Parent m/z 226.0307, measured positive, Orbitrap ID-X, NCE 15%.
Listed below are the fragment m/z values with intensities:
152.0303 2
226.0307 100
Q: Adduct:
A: [M+H]+
Q: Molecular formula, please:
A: C10H5F2NO3
Q: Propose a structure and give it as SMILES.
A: O=C(O)c1coc(-c2c(F)cccc2F)n1
